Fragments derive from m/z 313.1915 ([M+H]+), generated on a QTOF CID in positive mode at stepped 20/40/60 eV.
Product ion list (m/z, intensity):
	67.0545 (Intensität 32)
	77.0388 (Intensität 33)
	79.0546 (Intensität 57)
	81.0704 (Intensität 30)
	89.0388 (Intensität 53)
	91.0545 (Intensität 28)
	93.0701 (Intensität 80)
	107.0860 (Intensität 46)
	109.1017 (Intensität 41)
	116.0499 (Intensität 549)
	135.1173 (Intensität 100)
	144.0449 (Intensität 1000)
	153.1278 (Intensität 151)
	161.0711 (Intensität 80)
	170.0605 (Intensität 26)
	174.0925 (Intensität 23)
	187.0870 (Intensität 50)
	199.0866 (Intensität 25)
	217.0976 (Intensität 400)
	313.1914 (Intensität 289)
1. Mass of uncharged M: 312.1838
2. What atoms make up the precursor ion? C19H25N2O2+
3. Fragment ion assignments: 217.0976 C12H13N2O2+, 153.1278 C10H17O+, 144.0449 C9H6NO+, 135.1173 C10H15+, 116.0499 C8H6N+
4. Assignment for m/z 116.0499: C8H6N+
5. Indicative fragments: 77.0388 = phenyl
6. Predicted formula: C19H24N2O2
7. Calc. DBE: 9
8. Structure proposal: C1CCCC2(C1)CC(NC(=O)c1cccc3cc[nH]c13)CCO2
